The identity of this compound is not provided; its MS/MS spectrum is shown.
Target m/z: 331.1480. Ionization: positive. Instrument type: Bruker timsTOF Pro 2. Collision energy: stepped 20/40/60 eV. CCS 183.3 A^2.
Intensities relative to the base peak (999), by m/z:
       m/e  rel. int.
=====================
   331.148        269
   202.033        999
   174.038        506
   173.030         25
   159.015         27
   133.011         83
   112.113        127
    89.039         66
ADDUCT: [M+H]+
NEUTRAL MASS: 330.1402
FORMULA: C18H22N2O2S
SMILES: Cc1nc(-c2ccc(C(=O)N3CCCCCC3CO)cc2)cs1
